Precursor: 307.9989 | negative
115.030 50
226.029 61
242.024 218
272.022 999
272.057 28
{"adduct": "[M+Cl]-", "neutral_mass": "273.0305", "formula": "C13H8ClN3O2", "fragments": "272.022 C13H7ClN3O2-; 242.024 C13H7ClN2O-; 226.029 C13H7ClN2-", "smiles": "O=[N+]([O-])c1ccc2nc(-c3ccc(Cl)cc3)[nH]c2c1", "instrument": "Orbitrap ID-X", "collision_energy": "NCE 15/20/60 merged"}
